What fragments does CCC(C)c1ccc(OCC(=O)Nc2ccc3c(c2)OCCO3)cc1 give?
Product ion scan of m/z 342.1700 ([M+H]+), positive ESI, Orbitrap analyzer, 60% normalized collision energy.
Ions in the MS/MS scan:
|ProductMz|int %|
|---:|---:|
|57.0697|9|
|79.0540|17|
|91.0540|25|
|93.0696|6|
|95.0364|25|
|95.0489|9|
|105.0697|17|
|107.0489|39|
|108.0442|11|
|121.0646|5|
|136.0391|8|
|136.0516|5|
|137.0596|12|
|149.0596|100|
|151.0628|51|
|152.0705|8|
|164.0705|94|
|192.0656|15|
|193.0733|5|
